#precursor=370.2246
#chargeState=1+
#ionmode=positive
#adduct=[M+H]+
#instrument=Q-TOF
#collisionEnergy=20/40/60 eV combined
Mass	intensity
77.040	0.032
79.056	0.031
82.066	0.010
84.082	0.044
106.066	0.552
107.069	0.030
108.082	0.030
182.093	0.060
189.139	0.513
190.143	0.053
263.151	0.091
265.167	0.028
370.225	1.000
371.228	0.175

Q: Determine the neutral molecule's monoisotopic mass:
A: 369.2165
Q: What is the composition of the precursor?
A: C20H28N5O2+
Q: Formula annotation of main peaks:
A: 263.151 C13H19N4O2+, 189.139 C12H17N2+, 182.093 C8H12N3O2+, 106.066 C7H8N+, 84.082 C5H10N+
Q: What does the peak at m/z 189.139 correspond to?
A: C12H17N2+
Q: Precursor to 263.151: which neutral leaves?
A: C7H9N
Q: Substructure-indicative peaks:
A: 84.082 = tetrahydropyridinium (piperidine type)
Q: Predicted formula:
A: C20H27N5O2
Q: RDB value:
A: 10
Q: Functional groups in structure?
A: tertiary amine; aniline nitrogen; pyridine; piperidine; morpholine
Q: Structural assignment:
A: Cc1ncccc1CN1CCCC(n2ncc(N3CCOCC3)cc2=O)C1
